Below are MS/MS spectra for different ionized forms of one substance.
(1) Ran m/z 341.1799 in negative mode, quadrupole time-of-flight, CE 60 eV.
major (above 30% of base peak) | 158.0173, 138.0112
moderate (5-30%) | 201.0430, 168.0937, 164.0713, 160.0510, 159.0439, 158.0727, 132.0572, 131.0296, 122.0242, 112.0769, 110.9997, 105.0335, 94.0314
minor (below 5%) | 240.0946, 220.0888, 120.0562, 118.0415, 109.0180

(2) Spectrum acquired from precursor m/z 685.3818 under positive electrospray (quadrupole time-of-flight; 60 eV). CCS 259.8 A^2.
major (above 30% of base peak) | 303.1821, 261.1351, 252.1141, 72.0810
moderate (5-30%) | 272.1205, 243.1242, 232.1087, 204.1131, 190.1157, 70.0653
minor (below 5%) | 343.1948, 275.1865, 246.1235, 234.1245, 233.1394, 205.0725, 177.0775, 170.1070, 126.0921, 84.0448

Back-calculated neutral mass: 342.1872 from 341.1799 as [M-H]-; 342.1873 from 685.3818 as [2M+H]+.
{"formula": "C16H24F2N4O2", "fragments": "from the [M-H]- precursor, 168.0937 C8H11FN3-, 158.0727 C9H8N3-, 158.0173 C5H2F2N3O-, 138.0112 C5HFN3O-, 112.0769 C6H10NO-", "smiles": "O=C(Nc1cn(CC(C)C)nc1C(F)F)C1CC(=O)N(C(C)C)C1"}
